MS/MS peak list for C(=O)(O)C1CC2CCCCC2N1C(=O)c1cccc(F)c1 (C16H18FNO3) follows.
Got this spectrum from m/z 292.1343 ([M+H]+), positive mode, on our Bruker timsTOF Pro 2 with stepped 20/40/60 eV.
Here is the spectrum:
74.0152 40
75.0230 71
95.0295 616
123.0247 999
124.1125 200
140.0512 58
246.1293 630
292.1354 197
Collision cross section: 164.0
